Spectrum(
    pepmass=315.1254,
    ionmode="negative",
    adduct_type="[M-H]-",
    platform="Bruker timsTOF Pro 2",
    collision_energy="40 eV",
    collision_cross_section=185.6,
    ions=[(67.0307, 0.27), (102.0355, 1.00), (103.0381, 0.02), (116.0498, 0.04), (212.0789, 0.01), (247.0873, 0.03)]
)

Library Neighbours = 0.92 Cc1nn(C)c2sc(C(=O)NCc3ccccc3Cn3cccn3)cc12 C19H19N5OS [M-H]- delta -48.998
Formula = C19H16N4O
Precursor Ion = C19H15N4O-
Smiles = N#Cc1ccc(C(=O)NCc2ccc(Cn3cccn3)cc2)cc1
Name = 4-cyano-N-({4-[(1H-pyrazol-1-yl)methyl]phenyl}methyl)benzamide
